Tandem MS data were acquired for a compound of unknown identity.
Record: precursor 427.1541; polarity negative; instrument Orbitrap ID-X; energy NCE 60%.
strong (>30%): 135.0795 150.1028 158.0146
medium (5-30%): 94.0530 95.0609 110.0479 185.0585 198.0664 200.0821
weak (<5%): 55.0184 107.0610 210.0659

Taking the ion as [M-H]-, the neutral mass is 427.1541 + 1.0073 = 428.1614 Da.
Searched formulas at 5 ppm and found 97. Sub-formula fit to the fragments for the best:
C21H25N4O4P +0.1 ppm, 100%
C22H25ClN4O3 -0.3 ppm, 100%
C20H21FN6O4 +1.3 ppm, 100%
C20H24N6O3S -3.9 ppm, 100%
Tie-break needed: C20H24N6O3S = C21H25N4O4P on fragment coverage. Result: C20H24N6O3S (-3.9 ppm, RDBE 12).
The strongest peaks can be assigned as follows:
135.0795 C7H9N3-, loss of C13H14N3O3S
95.0609 C5H7N2-, loss of C15H16N4O3S
94.0530 C5H6N2-, loss of C15H17N4O3S
Fragment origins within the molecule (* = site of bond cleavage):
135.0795 *c1ccc(N2CC(*)C2)nn1
95.0609 *c1c(C)n[nH]c1C
94.0530 *c1c(C)n[nH]c1C
These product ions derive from COc1ccccc1-c1ccc(N2CC(N(C)S(=O)(=O)c3c(C)n[nH]c3C)C2)nn1, molecular formula C20H24N6O3S.
Similar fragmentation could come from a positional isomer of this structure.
